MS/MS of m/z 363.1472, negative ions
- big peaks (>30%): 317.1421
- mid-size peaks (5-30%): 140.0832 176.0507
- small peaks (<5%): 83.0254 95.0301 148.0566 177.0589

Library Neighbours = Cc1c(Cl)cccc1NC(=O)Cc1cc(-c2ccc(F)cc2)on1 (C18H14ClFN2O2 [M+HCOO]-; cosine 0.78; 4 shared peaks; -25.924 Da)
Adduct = [M+HCOO]-
Formula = C16H19FN4O2
Smiles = C1C(NC(=O)N2CCN3C(=O)NCC3C2)C1c1ccc(F)cc1
Instrument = Bruker timsTOF Pro 2
Collision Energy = stepped 20/40/60 eV
Ccs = 187.7
